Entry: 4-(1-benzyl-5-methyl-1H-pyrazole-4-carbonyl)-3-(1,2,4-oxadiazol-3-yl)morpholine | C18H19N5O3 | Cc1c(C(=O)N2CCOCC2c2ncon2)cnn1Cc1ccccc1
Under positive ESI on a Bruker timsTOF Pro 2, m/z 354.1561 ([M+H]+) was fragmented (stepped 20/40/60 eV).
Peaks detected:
91.055 100
109.040 16
173.108 4
182.056 2
191.129 3
199.087 16
354.157 27
